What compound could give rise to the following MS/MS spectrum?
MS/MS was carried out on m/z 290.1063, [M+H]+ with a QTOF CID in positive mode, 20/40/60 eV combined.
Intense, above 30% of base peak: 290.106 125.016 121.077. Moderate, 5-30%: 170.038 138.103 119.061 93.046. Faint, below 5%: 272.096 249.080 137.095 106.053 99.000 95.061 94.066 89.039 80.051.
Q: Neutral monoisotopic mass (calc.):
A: 289.0982
Q: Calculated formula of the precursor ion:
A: C15H17ClN3O+
Q: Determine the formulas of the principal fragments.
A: 138.103 C7H12N3+; 125.016 C7H6Cl+; 121.077 C7H9N2+; 119.061 C7H7N2+; 93.046 C5H5N2+
Q: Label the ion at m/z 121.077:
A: C7H9N2+
Q: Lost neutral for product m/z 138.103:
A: C8H5ClO
Q: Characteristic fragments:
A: 125.016 = chlorobenzyl
Q: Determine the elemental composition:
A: C15H16ClN3O
Q: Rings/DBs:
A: 9
Q: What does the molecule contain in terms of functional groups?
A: amide, benzene ring, aryl chloride
Q: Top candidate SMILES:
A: Cc1nccnc1C(C)NC(=O)Cc1ccc(Cl)cc1
